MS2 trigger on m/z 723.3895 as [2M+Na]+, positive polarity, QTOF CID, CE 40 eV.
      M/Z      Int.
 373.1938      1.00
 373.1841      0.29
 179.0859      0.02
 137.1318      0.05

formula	C19H27FN2O3
groups	amide; alcohol; tertiary amine; benzene ring; piperidine; aryl fluoride
smiles	O=C(NC1(CO)CCOCC1)C1CCCN(Cc2cccc(F)c2)C1
